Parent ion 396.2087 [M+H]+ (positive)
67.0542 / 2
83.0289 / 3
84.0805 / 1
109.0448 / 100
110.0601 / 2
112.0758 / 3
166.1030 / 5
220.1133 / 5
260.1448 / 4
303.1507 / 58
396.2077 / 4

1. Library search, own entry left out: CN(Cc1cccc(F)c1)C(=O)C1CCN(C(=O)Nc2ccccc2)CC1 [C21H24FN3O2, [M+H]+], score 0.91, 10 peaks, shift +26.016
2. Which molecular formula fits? C23H26FN3O2
3. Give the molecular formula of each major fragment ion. 303.1507 C17H20FN2O2+; 260.1448 C16H19FNO+; 220.1133 C13H15FNO+; 166.1030 C10H13FN+; 109.0448 C7H6F+
4. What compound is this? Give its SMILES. O=C(Nc1ccccc1)N1CCC(C(=O)N(Cc2ccc(F)cc2)C2CC2)CC1
5. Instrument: Bruker timsTOF Pro 2
6. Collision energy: stepped 20/40/60 eV
7. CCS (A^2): 188.8
